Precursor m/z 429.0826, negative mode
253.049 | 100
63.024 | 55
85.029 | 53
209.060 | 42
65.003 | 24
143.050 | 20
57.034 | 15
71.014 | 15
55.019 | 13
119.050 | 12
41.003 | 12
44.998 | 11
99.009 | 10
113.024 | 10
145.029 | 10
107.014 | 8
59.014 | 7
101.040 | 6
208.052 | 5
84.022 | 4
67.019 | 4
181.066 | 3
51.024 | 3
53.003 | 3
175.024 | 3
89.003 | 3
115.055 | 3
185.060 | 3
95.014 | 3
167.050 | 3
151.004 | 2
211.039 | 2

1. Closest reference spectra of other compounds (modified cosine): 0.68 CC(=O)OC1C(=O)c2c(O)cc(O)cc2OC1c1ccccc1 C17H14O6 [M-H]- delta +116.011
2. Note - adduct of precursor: [M-H]-
3. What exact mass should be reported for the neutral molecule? 430.0900
4. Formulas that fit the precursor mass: C21H18O10 (-0.3 ppm), C22H17ClF2N2O3 (+0.7 ppm), C14H27Cl2F3N2OS2 (+1.1 ppm), C20H16F2N4O3S (-2.9 ppm); 154 CHNOPSFCl formulas within 5 ppm
5. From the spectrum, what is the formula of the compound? C21H18O10
6. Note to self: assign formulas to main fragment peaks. 253.049 C15H9O4-; 209.060 C14H9O2-; 119.050 C8H7O-; 85.029 C4H5O2-; 71.014 C3H3O2-; 65.003 C4HO-; 57.034 C3H5O-; 55.019 C3H3O-
7. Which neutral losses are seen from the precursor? C6H8O6 (an anhydro-hexuronic acid) to 253.049
8. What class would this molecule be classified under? Phenylpropanoids and polyketides > Flavonoids > Flavonoid glycosides
9. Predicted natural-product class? Shikimates and Phenylpropanoids / Flavonoids
10. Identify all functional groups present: carboxylic acid; phenol; alcohol; glycoside; benzene ring
11. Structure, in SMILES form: O=C(O)C1OC(Oc2cc(O)c3c(=O)cc(-c4ccccc4)oc3c2)C(O)C(O)C1O
12. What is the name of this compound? Chrysin 7-glucuronide
13. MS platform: Orbitrap ID-X, MSn scans merged into one pseudo-MS2
14. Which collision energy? merged NCE 20/30/40/60
